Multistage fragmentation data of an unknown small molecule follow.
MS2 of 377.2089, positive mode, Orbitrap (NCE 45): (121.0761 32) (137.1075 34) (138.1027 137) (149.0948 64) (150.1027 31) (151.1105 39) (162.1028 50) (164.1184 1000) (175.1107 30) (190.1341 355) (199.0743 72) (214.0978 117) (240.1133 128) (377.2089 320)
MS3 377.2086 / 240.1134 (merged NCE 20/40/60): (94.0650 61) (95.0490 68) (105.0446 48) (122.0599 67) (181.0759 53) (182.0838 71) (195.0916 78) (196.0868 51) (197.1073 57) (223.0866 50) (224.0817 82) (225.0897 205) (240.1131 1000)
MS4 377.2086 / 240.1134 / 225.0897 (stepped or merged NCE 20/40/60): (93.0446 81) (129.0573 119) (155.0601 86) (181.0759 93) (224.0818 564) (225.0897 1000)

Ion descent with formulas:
C21H25N6O+, minus C7H11N3 gives C14H14N3O+, minus CH3 gives C13H11N3O+
adduct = [M+H]+
formula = C21H24N6O
smiles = CC(C)c1nccc(N2CCN(c3cc(=O)[nH]nc3-c3ccccc3)CC2)n1
